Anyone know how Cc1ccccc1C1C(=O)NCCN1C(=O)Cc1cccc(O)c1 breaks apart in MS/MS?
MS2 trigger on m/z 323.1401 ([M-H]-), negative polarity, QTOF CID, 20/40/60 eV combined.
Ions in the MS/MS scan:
77.0396; 3% <C6H5->
133.0295; 100% <C8H5O2->
189.1030; 13% <C11H13N2O->
323.1407; 27% <C19H19N2O3->
